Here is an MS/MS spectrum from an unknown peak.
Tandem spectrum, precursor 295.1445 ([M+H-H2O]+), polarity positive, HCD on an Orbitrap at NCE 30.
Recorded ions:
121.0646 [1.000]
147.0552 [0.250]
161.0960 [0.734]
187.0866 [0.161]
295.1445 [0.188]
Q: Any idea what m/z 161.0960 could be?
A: C11H13O+
Q: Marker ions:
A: 121.0646 = methoxybenzyl
Q: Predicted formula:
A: C18H20N2O3
Q: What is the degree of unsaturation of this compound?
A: 10
Q: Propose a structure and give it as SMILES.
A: COc1ccc(CC(C)(O)CNc2nc3ccccc3o2)cc1
